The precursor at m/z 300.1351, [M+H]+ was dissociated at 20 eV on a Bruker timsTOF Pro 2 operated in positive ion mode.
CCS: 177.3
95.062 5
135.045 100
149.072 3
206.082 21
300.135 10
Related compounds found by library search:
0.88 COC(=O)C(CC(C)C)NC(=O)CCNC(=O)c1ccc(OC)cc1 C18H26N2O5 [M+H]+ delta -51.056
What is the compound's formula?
C16H17N3O3
Which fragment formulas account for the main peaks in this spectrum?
206.082 C11H12NO3+; 135.045 C8H7O2+; 95.062 C5H7N2+
Assigned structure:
COc1ccc(C(=O)NCCC(=O)Nc2cccnc2)cc1
